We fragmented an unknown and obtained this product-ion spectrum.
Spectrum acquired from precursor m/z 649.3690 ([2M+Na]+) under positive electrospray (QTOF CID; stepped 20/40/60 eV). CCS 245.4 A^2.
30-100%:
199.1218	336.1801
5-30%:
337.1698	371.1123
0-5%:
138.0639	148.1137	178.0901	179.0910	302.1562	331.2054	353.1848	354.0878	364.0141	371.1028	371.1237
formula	C17H23N5O
smiles	CCn1cc(NC(=O)N2Cc3ccccc3N(C)CC2C)cn1
